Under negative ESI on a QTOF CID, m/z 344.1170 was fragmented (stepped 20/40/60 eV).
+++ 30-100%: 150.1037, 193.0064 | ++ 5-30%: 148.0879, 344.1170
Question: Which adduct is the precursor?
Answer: [M-H]-
Question: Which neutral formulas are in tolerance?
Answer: C18H20ClN3O2 (-0.4 ppm), C10H22Cl2FN7O (-1.2 ppm), C10H25Cl2N7S (-7.7 ppm); 63 CHNOPSFCl formulas within 10 ppm
Question: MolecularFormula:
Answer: C18H20ClN3O2
Question: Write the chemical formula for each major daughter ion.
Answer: 193.0064 C10H6ClO2-, 150.1037 C8H12N3-, 148.0879 C8H10N3-
Question: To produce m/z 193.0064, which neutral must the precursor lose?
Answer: C8H13N3
Question: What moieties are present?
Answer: amide, benzene ring, piperidine, imidazole, aryl chloride
Question: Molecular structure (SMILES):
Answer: O=C(Cc1cc(Cl)cc2c1OCC2)N1CCCC(c2ncc[nH]2)C1
